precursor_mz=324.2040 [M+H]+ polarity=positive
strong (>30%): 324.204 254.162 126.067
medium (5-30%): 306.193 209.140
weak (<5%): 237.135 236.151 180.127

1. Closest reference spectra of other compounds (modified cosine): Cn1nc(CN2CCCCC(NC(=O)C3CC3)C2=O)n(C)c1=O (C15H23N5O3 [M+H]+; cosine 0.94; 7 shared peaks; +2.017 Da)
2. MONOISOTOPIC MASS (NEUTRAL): 323.1957
3. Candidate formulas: C14H30ClN3O3 (-2.6 ppm), C15H25N5O3 (+3.0 ppm), C9H26N9O2P (+6.2 ppm), C10H23F2N9O (-8.2 ppm), C15H28ClF2N3 (+8.5 ppm); 15 CHNOPSFCl formulas within 10 ppm
4. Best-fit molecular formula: C15H25N5O3
5. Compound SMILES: CC(C)C(=O)NC1CCCCN(Cc2nn(C)c(=O)n2C)C1=O
6. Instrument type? Bruker timsTOF Pro 2
7. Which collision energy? 20 eV
8. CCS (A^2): 175.4
